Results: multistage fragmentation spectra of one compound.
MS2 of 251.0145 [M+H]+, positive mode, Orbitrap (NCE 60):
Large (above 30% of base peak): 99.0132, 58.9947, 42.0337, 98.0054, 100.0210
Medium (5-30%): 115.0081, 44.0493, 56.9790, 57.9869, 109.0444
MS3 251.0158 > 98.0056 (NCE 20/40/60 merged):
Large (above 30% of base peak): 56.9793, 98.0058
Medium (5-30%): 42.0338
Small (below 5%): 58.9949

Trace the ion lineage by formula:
C7H11N2O4S2+ -(C3H7NO4S)-> C4H4NS+
{"formula": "C7H10N2O4S2", "smiles": "Cc1ncc(S(=O)(=O)N(C)CC(=O)O)s1"}
